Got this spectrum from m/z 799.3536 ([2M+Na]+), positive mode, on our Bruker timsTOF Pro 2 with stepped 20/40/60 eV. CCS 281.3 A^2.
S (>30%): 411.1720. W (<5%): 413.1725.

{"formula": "C21H28N2O3S"}
